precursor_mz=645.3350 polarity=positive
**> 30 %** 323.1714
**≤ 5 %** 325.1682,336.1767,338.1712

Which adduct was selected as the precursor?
[2M+H]+
Anyone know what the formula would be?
C15H22N4O4
Calculated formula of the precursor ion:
C30H45N8O8+
Which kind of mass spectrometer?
Bruker timsTOF Pro 2
Energy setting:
20 eV
Collision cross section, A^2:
255.7
